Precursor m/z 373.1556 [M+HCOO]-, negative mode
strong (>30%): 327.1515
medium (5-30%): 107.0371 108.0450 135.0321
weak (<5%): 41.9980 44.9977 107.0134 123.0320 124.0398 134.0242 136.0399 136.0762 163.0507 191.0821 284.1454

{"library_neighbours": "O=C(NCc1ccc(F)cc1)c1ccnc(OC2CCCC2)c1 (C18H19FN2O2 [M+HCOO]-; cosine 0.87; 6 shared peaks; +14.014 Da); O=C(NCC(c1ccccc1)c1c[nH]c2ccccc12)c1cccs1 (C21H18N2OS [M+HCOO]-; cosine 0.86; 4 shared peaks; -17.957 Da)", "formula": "C19H21FN2O2", "fragments": "327.1515 C19H20FN2O2-, 135.0321 C7H5NO2-, 108.0450 C6H6NO-, 107.0371 C6H5NO-", "diagnostic_ions": "41.9980 = cyanate", "smiles": "Cc1cc(=O)[nH]cc1C(=O)N1CCCC(c2ccc(F)cc2)CC1", "instrument": "Orbitrap ID-X", "collision_energy": "stepped or merged NCE 15/20/60"}
